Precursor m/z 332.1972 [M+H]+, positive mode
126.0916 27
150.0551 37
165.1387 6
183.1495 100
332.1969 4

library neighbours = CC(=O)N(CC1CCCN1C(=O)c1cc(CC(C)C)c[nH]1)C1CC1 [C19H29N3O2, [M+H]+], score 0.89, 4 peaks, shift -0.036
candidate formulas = C9H27FN7O3P (+0.7 ppm), C18H25N3O3 (+1.0 ppm), C18H25F4N (-7.2 ppm); 24 CHNOPSFCl formulas within 10 ppm
formula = C18H25N3O3
smiles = c1c(CC(=O)N2CCCC2CN(C(C)=O)C2CC2)ccnc1OC
name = N-cyclopropyl-N-({1-[2-(2-methoxypyridin-4-yl)acetyl]pyrrolidin-2-yl}methyl)acetamide
instrument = Bruker timsTOF Pro 2
collision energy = 20 eV
ccs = 177.0
